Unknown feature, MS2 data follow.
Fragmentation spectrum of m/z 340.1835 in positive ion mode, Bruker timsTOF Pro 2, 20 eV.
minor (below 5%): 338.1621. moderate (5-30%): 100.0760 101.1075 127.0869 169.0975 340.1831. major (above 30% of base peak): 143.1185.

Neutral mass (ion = [M+H]+): 340.1835 - 1.0073 = 339.1762 Da.
Searched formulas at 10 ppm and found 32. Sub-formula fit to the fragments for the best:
C17H23F2N3O2 +1.2 ppm, 99%
C12H21N9O3 -1.5 ppm, 99%
C16H25N3O5 -9.4 ppm, 99%
Fragment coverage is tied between C17H23F2N3O2 and C12H21N9O3; the assignment is C17H23F2N3O2 (+1.2 ppm, RDBE 7).
Annotated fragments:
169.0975 C8H13N2O2+, loss of C9H11F2N
143.1185 C7H15N2O+, loss of C10H9F2NO
127.0869 C6H11N2O+, loss of C11H13F2NO
101.1075 C5H13N2+, loss of C12H11F2NO2
100.0760 C5H10NO+, loss of C12H14F2N2O
Structural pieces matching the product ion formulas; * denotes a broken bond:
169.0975 *C(=O)N1CCCN(C(C)=O)CC1
143.1185 *N1CCCN(C(C)=O)CC1
101.1075 *N1CCCN(*)CC1
Record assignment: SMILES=CC(=O)N1CCCN(C(=O)NCC(C)c2ccc(F)c(F)c2)CC1; formula=C17H23F2N3O2
